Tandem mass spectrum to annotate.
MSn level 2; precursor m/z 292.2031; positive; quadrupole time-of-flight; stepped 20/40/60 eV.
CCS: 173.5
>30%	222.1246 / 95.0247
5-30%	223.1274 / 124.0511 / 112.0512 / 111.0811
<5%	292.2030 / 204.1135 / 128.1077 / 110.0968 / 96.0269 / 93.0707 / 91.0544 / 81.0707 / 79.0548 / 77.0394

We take [M+H]+, so the intact neutral weighs 292.2031 - 1.0073 = 291.1958 Da.
10 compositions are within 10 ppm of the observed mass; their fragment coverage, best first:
C16H25N3O2 +3.9 ppm, 95%
C14H30NO3P -1.7 ppm, 92%
C11H26ClN7 +6.9 ppm, 89%
C15H30ClNO2 -2.3 ppm, 84%
Top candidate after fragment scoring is C16H25N3O2 at +3.9 ppm with RDBE 6.
Fragment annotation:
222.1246 C11H16N3O2+, loss of C5H10
128.1077 C7H14NO+, loss of C9H12N2O
124.0511 C5H6N3O+, loss of C11H20O
111.0811 C7H11O+, loss of C9H15N3O
110.0968 C7H12N+, loss of C9H14N2O2
95.0247 C4H3N2O+, loss of C12H23NO
81.0707 C6H9+, loss of C10H17N3O2
Substructures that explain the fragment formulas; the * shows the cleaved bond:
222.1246 *n1nccc1C(=O)N1CC2(CCOCC2)C1
128.1077 *N1CC2(CCOCC2)C1
111.0811 *CC1(C*)CCOCC1
95.0247 *C(=O)c1ccnn1*
Formula C16H25N3O2 - structure O1CCC2(CC1)CN(C(=O)c1ccnn1C(CC)CC)C2.
